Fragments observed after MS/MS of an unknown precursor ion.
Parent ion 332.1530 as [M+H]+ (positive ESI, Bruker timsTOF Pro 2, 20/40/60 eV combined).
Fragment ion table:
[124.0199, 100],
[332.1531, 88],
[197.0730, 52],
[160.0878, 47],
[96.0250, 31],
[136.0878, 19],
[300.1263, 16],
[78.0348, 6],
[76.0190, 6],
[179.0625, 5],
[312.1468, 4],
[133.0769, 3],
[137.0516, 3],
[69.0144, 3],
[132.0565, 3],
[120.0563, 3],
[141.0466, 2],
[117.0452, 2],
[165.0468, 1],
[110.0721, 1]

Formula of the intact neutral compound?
C16H18FN5O2
Putative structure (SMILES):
COC1CC(c2nc(C3CC3)n[nH]2)N(C(=O)c2ccncc2F)C1
